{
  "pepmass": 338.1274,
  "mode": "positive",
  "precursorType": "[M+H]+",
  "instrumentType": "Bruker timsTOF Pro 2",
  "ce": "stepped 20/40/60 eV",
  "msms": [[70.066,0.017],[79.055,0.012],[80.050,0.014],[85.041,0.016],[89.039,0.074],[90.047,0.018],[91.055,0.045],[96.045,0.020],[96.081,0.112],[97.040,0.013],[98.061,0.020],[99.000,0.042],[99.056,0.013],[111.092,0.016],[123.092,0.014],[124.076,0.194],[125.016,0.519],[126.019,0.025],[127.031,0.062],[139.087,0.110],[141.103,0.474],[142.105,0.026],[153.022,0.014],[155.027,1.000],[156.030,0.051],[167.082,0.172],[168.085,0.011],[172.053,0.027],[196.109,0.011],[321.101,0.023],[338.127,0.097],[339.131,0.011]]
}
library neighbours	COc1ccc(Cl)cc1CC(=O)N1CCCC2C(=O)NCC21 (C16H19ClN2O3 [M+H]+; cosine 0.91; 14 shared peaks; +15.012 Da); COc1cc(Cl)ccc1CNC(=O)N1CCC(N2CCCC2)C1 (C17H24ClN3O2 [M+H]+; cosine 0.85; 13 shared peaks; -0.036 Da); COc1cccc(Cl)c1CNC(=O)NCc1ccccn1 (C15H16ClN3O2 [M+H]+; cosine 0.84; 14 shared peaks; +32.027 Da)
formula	C16H20ClN3O3
groups	lactam; methoxy; urea; benzene ring; piperidine; aryl chloride
smiles	COc1ccc(Cl)cc1CNC(=O)N1CCCC2C(=O)NCC21
name	(4aR,7aS)-N-[(5-chloro-2-methoxyphenyl)methyl]-5-oxo-octahydro-1H-pyrrolo[3,4-b]pyridine-1-carboxamide
